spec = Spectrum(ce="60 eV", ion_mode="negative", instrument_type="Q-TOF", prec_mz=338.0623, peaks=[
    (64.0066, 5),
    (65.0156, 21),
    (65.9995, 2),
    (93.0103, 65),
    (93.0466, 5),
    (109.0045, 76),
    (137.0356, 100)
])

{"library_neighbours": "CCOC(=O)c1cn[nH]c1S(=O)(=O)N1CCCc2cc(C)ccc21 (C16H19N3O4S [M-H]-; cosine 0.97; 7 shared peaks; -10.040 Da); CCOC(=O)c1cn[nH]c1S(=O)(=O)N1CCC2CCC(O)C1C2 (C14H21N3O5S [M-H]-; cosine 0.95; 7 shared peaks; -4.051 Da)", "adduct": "[M-H]-", "formula": "C14H14FN3O4S", "fragments": "137.0356 C6H5N2O2-; 109.0045 C4HN2O2-; 64.0066 C3N2-", "smiles": "CCOC(=O)c1cn[nH]c1S(=O)(=O)N1CCc2c(F)cccc21"}
